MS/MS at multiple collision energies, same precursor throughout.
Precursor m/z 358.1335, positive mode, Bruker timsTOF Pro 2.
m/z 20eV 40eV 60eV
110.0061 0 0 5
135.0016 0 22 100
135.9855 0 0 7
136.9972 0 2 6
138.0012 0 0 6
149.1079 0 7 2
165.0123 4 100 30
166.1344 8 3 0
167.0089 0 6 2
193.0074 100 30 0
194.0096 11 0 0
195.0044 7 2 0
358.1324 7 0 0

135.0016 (C6H3N2S+) becomes the base peak at high energy, while 193.0074 (C8H5N2O2S+) holds that role at low energy.
What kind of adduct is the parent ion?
[M+H]+
Assigned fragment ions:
193.0074 C8H5N2O2S+, 165.0123 C7H5N2OS+, 135.0016 C6H3N2S+
Assigned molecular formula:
C17H19N5O2S
Which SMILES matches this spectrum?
Cc1n[nH]c(C)c1C1CCCN1C(=O)Cn1cnc2sccc2c1=O
